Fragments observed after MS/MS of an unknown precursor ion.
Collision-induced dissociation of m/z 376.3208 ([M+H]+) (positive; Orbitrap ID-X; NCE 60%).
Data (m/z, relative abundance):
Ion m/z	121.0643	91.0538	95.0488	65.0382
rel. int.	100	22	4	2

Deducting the [M+H]+ adduct from the precursor gives 376.3208 - 1.0073 = 375.3135 Da.
Formula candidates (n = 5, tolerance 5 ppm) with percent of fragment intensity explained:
C24H41NO2 -0.5 ppm, 100%
C19H42ClN5 +1.7 ppm, 0%
C17H41N7S -2.4 ppm, 0%
Under C24H41NO2, m/z 95.0488 reads as C6H7O+; under C19H42ClN5 it has no valid formula.
Consensus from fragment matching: C24H41NO2 (-0.5 ppm error, RDBE 5).
The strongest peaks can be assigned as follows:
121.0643 C8H9O+, loss of C16H33NO
95.0488 C6H7O+, loss of C18H35NO
91.0538 C7H7+, loss of C17H35NO2; benzyl/tropylium
Each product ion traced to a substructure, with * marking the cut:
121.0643 *Cc1cccc(OC)c1
91.0538 *Cc1cccc(*)c1
Here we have N-(3-Methoxybenzyl)palmitamide, C24H41NO2, whose SMILES is CCCCCCCCCCCCCCCC(=O)NCc1cccc(OC)c1.
Which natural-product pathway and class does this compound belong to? Fatty acids > Fatty amides > N-acyl amines
